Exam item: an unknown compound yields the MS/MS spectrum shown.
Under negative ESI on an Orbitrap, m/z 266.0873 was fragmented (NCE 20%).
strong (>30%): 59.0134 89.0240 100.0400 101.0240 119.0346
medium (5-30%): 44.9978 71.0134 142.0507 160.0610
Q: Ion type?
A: [M+HCOO]-
Q: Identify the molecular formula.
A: C8H15NO6
Q: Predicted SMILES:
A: CC(=O)NC1C(O)OC(CO)C(O)C1O
Q: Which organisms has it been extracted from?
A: Homo sapiens, Escherichia coli, Caenorhabditis elegans
